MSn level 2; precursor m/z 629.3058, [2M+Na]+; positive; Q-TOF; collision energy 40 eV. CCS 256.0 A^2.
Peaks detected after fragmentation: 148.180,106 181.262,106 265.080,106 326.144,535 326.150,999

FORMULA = C16H21N3O3
